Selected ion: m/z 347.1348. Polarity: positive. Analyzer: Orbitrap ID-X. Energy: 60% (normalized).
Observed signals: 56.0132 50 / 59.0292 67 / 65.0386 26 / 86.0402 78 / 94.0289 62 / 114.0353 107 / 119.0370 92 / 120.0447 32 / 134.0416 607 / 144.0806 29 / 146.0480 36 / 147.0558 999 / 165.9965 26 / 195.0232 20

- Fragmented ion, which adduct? [M+H]+
- Neutral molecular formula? C14H20F2N4O2S
- Structure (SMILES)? CN=S(=O)(c1ccc(NC(=O)N2CCC(F)(F)C2)cc1)N(C)C
